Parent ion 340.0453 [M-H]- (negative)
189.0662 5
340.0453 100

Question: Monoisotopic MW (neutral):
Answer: 341.0528
Question: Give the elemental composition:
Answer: C17H16BrN3
Question: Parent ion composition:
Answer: C17H15BrN3-
Question: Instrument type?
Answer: Orbitrap ID-X
Question: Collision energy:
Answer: NCE 20%
